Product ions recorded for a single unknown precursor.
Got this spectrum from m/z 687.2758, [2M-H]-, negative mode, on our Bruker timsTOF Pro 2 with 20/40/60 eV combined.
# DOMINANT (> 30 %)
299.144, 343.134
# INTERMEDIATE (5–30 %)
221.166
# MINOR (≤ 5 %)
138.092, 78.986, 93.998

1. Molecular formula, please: C15H24N2O5S
2. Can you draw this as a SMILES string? C12(CCC1)CC(C(=O)O)(C(=O)NCC1CCN(S(C)(=O)=O)C1)C2
3. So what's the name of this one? 2-{[(1-methanesulfonylpyrrolidin-3-yl)methyl]carbamoyl}spiro[3.3]heptane-2-carboxylic acid
